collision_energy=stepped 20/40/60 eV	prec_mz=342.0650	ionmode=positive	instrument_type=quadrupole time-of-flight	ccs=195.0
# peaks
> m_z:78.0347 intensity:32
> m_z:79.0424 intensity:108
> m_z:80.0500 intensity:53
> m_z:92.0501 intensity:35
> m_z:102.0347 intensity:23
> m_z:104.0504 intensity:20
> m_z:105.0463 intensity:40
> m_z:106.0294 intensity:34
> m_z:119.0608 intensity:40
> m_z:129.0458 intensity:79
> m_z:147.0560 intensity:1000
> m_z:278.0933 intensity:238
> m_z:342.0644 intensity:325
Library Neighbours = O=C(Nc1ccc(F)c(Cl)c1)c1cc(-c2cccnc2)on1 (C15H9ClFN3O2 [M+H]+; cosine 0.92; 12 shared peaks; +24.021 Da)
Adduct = [M+H]+
Formula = C17H12ClN3O3
Fragments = 278.0933 C16H12N3O2+; 147.0560 C8H7N2O+; 79.0424 C5H5N+
Smiles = O=C(Nc1cc(Cl)cc2c1OCC2)c1cc(-c2cccnc2)on1
Name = N-(5-chloro-2,3-dihydro-1-benzofuran-7-yl)-5-(pyridin-3-yl)-1,2-oxazole-3-carboxamide
